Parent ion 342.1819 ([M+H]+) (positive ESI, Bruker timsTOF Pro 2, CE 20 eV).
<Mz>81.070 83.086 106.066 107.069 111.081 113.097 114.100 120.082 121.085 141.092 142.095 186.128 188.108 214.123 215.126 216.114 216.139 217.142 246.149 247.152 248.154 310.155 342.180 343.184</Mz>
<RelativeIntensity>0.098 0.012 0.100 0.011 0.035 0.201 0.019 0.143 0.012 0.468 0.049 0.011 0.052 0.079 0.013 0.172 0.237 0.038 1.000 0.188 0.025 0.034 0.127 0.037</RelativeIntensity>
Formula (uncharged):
C19H23N3O3
Top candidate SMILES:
COCCC1(C(=O)Nc2cccc(Cn3cccnc3=O)c2)CCC1
